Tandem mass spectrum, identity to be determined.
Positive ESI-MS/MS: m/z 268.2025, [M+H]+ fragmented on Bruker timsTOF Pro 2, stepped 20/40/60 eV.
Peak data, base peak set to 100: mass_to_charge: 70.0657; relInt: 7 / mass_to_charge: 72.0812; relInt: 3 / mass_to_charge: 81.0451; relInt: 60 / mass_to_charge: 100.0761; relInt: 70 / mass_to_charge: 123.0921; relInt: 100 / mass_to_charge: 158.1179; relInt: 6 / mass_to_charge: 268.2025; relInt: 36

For [M+H]+ the neutral molecule weighs 268.2025 - 1.0073 = 267.1952.
For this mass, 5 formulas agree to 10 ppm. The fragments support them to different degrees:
C7H25N9S -0.5 ppm, 4%
C14H25N3O2 +2.0 ppm, 100%
C11H26FN3O3 -2.2 ppm, 1%
C9H26ClN7 +5.2 ppm, 1%
C7H22FN9O +7.8 ppm, 33%
On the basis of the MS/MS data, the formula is C14H25N3O2 (+2.0 ppm; 4 rings and double bonds).
Fragment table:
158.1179 C8H16NO2+, loss of C6H10N2
123.0921 C7H11N2+, loss of C7H15NO2
100.0761 C5H10NO+, loss of C9H16N2O; methylene-morpholinium
81.0451 C4H5N2+, loss of C10H21NO2
70.0657 C4H8N+, loss of C10H18N2O2
Pieces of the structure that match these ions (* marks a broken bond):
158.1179 *CN1CCOCC1CCOC
123.0921 *Cc1nccn1C(C)C
81.0451 *Cc1nccn1*
Identified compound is 3-(2-methoxyethyl)-4-{[1-(propan-2-yl)-1H-imidazol-2-yl]methyl}morpholine; C14H25N3O2; COCCC1COCCN1Cc1nccn1C(C)C
